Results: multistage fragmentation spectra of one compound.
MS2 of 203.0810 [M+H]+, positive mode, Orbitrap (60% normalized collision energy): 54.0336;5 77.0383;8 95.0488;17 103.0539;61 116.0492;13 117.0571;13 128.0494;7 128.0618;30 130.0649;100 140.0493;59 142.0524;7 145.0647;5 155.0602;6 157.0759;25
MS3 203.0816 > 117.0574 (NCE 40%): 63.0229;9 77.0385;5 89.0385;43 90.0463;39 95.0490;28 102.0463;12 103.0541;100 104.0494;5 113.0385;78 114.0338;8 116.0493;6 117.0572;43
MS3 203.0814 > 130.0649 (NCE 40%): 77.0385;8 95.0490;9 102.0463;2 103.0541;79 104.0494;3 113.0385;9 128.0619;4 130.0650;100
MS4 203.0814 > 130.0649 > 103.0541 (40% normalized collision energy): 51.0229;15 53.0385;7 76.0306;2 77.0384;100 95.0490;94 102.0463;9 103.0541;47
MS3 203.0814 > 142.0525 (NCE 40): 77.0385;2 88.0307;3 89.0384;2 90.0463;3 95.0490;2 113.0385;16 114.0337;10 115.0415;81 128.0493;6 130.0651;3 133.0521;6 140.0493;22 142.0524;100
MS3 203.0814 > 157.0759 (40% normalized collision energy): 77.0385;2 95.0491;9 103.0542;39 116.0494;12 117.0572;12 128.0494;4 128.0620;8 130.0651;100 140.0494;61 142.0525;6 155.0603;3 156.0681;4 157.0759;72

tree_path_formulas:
C11H11N2O2+ -(C2H5O2)-> C9H6N2+
C11H11N2O2+ -(CH2O2)-> C10H9N2+
formula	C11H10N2O2
smiles	OC(=O)Cc1cn[nH]c1-c1ccccc1
